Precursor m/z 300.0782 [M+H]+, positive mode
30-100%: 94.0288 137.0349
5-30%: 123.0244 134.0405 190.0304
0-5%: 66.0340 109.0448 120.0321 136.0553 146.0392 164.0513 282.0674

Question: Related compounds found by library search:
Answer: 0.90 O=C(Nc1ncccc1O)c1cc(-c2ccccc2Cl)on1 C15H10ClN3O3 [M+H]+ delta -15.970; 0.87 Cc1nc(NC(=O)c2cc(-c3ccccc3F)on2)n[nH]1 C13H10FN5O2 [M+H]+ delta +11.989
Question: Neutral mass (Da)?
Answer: 299.0706
Question: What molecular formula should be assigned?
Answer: C15H10FN3O3
Question: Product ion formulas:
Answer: 190.0304 C10H5FNO2+, 137.0349 C6H5N2O2+, 94.0288 C5H4NO+
Question: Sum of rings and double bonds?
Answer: 12
Question: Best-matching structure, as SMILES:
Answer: O=C(Nc1ncccc1O)c1cc(-c2ccccc2F)on1
Question: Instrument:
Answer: Bruker timsTOF Pro 2
Question: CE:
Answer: 40 eV
Question: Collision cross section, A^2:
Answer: 167.2
